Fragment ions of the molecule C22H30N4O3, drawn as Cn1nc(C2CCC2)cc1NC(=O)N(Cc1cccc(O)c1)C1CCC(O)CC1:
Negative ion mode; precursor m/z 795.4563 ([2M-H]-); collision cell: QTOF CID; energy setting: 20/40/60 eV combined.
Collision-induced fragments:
|mass|Abundance|
|-----|-----|
|220.135|0.16|
|397.225|1.00|
CCS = 282.0
